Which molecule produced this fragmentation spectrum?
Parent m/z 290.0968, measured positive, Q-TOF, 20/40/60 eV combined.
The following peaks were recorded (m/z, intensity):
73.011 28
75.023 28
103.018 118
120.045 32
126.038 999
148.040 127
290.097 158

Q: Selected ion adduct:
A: [M+H]+
Q: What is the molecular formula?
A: C14H15N3O2S
Q: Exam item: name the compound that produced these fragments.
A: N1-[2-(4-methyl-1,3-thiazol-2-yl)ethyl]benzene-1,4-dicarboxamide
Q: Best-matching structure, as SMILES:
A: Cc1csc(CCNC(=O)c2ccc(C(N)=O)cc2)n1
